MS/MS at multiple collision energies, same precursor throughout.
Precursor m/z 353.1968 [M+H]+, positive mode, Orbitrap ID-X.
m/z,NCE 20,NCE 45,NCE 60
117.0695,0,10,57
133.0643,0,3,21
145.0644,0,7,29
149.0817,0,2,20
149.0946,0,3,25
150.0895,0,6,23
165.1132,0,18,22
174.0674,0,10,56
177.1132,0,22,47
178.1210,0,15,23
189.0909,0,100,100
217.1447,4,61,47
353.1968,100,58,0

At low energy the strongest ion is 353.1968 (C20H25N4O2+), but at high energy 189.0909 (C12H13O2+) outgrows it.
{"fragments": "217.1447 C12H17N4+, 189.0909 C12H13O2+, 178.1210 C9H14N4+, 177.1132 C9H13N4+, 165.1132 C8H13N4+, 150.0895 C7H10N4+, 149.0946 C8H11N3+, 149.0817 C7H9N4+", "formula": "C20H24N4O2", "smiles": "c1nc(N2CCCC2)cc(N2CCCC2c2ccc3c(c2)OCCO3)n1"}
